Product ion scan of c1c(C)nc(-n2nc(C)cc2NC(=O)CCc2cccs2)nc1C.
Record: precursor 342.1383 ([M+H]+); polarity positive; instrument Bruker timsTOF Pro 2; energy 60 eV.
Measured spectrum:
mass/charge        RelativeIntensity  label
--------------------------------------------------------
95.0611            22                 C5H7N2+
96.0691            50
97.0116            99                 C5H5S+
107.0612           23                 C6H7N2+
123.0801           100
136.0877           24                 C7H10N3+
187.0985           12                 C10H11N4+
204.1254           52                 C10H14N5+
Collision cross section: 177.3
